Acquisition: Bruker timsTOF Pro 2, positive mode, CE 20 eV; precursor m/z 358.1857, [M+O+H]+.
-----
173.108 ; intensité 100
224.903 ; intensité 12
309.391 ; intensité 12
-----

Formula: C18H23N5O2
Smiles: CCCn1c(CN2CCN3C(=O)C(=O)NCC3C2)nc2ccccc21
Name: 8-[(1-propyl-1H-1,3-benzodiazol-2-yl)methyl]-octahydro-1H-[1,4]diazino[1,2-a]pyrazine-3,4-dione
